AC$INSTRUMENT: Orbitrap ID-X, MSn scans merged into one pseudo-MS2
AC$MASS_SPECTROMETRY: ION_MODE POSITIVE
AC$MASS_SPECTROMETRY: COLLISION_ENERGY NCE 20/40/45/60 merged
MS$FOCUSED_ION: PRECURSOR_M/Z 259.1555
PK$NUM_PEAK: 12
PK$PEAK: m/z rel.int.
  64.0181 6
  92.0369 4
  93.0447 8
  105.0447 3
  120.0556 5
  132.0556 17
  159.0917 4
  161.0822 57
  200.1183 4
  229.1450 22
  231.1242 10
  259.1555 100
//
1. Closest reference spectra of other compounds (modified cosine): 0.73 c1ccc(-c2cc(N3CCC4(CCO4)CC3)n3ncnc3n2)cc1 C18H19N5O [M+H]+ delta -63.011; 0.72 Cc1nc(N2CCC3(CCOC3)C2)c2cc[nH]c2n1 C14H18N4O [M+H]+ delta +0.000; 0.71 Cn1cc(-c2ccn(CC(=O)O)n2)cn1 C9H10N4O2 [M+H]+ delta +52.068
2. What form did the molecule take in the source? [M+H]+
3. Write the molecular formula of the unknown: C14H18N4O
4. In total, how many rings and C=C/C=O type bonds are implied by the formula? 8
5. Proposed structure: Cc1nc(N2CCC3(CCO3)CC2)c2cc[nH]c2n1
